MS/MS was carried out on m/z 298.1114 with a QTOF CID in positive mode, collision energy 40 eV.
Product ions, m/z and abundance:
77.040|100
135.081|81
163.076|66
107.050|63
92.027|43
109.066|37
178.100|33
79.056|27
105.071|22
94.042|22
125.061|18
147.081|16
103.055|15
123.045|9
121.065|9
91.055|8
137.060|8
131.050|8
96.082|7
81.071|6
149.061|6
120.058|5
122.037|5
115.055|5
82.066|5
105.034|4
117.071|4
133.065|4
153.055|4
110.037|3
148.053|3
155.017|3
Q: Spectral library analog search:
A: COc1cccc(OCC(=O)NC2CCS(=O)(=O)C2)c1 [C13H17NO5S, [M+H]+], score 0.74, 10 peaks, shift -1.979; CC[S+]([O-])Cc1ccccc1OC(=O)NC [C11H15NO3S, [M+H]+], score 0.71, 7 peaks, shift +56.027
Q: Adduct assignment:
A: [M+H]+
Q: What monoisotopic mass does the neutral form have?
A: 297.1035
Q: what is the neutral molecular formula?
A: C14H19NO4S
Q: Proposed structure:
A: C=CCN(CC=C)S(=O)(=O)c1cc(OC)ccc1OC
